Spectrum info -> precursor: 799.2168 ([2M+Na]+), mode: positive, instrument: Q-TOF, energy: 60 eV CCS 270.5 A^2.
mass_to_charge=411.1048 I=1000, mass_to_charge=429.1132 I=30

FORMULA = C19H15F3N4O2
